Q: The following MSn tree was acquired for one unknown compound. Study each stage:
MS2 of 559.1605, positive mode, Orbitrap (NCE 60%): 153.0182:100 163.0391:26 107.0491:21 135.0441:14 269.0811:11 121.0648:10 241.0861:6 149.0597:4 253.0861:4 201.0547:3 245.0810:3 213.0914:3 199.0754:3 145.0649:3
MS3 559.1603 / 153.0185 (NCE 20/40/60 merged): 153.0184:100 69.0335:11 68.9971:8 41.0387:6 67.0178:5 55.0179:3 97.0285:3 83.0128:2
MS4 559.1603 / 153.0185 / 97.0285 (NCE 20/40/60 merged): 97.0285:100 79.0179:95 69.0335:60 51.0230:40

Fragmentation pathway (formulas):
C31H27O10+, minus C24H22O6 gives C7H5O4+, minus C2O2 gives C5H5O2+
Adduct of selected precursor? [M+H]+. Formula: C31H26O10. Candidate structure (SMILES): COc1ccc(C2Oc3cc(O)cc(O)c3C(=O)C2c2c(O)cc3c(c2O)CC(O)C(c2ccc(O)cc2)O3)cc1.
